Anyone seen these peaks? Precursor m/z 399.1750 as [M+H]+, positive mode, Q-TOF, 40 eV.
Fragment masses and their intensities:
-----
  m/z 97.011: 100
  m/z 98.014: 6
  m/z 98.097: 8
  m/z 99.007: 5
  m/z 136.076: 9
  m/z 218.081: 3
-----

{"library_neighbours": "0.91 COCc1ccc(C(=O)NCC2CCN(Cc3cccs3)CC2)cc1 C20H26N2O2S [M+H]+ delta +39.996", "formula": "C22H26N2O3S", "fragments": "136.076 C8H10NO+; 98.097 C6H12N+; 97.011 C5H5S+", "smiles": "COc1ccc(N(Cc2cccs2)C(=O)C2CC(=O)N(C3CCCC3)C2)cc1"}
